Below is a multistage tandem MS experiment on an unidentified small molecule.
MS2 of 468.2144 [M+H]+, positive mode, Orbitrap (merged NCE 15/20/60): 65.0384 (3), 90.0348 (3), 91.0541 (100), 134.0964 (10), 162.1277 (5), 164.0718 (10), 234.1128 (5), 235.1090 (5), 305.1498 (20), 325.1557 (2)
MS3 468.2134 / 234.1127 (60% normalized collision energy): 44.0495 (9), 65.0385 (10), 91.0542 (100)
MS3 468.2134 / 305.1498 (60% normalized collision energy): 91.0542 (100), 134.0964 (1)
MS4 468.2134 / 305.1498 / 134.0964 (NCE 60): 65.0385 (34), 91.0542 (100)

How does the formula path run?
C22H31FN3O7+, minus C9H15FN2O4 gives C13H16NO3+
C22H31FN3O7+, minus C6H10FNO3 gives C16H21N2O4+
1. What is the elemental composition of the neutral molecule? C22H30FN3O7
2. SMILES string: COC(=O)CC(NC(=O)C(C)NC(=O)C(NC(=O)OCc1ccccc1)C(C)C)C(=O)CF
